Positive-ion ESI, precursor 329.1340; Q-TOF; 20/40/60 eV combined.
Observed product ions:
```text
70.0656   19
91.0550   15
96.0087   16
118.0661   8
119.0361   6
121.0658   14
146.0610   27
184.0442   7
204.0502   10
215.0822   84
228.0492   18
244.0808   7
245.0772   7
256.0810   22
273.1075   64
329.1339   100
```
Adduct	[M+H]+
Formula	C13H15F3N6O
Smiles	CCC(=O)N1CCC(Nc2nc(C(F)(F)F)nc3[nH]cnc23)C1
